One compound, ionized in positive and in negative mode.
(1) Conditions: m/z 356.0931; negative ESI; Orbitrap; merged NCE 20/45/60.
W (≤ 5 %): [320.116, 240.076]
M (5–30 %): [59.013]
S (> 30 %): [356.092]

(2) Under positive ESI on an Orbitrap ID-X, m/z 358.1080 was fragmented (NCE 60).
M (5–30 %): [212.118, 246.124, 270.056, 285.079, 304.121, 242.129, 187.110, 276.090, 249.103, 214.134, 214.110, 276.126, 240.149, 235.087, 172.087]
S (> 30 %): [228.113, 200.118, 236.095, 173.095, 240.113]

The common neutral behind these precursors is 357.1004 from 356.0931 as [M-H]-; 357.1007 from 358.1080 as [M+H]+.
{"formula": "C16H21Cl2N3O2", "fragments": "from the [M-H]- precursor, 320.116 C16H19ClN3O2-; 59.013 C2H3O2-", "class": "Organoheterocyclic compounds > Benzimidazoles", "name": "Bendamustine", "smiles": "Cn1c(CCCC(=O)O)nc2cc(N(CCCl)CCCl)ccc21"}
